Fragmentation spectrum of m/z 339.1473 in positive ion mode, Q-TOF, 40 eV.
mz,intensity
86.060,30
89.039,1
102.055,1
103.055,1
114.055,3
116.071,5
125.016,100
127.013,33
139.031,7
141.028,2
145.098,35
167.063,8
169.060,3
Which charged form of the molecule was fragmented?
[M+H]+
Composition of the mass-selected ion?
C17H24ClN2O3+
Fragment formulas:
145.098 C6H13N2O2+; 125.016 C7H6Cl+; 86.060 C4H8NO+
Write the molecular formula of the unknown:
C17H23ClN2O3
Count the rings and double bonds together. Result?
7
What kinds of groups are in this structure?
amide; benzene ring; morpholine; aryl chloride
SMILES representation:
CNC(=O)C1CN(C(=O)C(c2cccc(Cl)c2)C(C)C)CCO1
